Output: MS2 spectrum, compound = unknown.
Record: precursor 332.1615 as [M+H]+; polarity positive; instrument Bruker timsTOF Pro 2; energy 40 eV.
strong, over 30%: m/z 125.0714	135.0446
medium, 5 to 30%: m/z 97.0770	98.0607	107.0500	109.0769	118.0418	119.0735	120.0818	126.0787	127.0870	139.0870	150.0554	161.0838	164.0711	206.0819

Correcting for [M+H]+, the parent compound comes out at 332.1615 - 1.0073 = 331.1542 Da.
Candidates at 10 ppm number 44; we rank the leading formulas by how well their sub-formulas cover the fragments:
C10H21N9O2S +1.0 ppm, 100%
C17H21N3O4 +3.1 ppm, 100%
C12H22ClN7O2 +5.7 ppm, 100%
C11H22N7O3P +6.2 ppm, 100%
C10H18FN9O3 +7.7 ppm, 100%
Equal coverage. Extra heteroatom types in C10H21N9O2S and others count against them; C17H21N3O4 stands (+3.1 ppm, RDBE 9).
Fragment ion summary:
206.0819 C11H12NO3+, loss of C6H10N2O
150.0554 C8H8NO2+, loss of C9H14N2O2
135.0446 C8H7O2+, loss of C9H15N3O2
127.0870 C6H11N2O+, loss of C11H11NO3
126.0787 C6H10N2O+, loss of C11H12NO3
125.0714 C6H9N2O+, loss of C11H13NO3
109.0769 C6H9N2+, loss of C11H13NO4
Portions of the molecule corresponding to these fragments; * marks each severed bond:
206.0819 *CC(=O)N(C)Cc1ccc(C(=O)O)cc1
150.0554 *N(*)Cc1ccc(C(=O)O)cc1
135.0446 *Cc1ccc(C(=O)O)cc1
127.0870 *Oc1c(C)nn(C)c1C
Confirmed: Cc1nn(C)c(C)c1OCC(=O)N(C)Cc1ccc(C(=O)O)cc1 (C17H21N3O4).
